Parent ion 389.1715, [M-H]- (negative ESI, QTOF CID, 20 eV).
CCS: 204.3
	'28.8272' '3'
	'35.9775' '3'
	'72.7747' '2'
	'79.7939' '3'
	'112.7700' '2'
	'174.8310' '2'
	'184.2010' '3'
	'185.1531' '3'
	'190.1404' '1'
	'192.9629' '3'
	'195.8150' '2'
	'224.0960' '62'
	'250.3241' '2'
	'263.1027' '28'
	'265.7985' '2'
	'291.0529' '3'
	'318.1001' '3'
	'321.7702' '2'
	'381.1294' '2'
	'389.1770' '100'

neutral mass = 390.1791
candidate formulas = C20H26N2O6 (-0.8 ppm), C12H30N4O8S (+0.9 ppm), C13H29ClF2N6OS (+2.0 ppm), C19H27N4O3P (-8.5 ppm), C11H22F4N8O3 (+9.4 ppm); 106 CHNOPSFCl formulas within 10 ppm
formula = C20H26N2O6
fragments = 263.1027 C13H15N2O4-
name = 4-[1-(3,4-dimethoxyphenyl)-5-oxopyrrolidine-3-amido]cyclohexane-1-carboxylic acid
smiles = COc1ccc(N2CC(C(=O)NC3CCC(C(=O)O)CC3)CC2=O)cc1OC
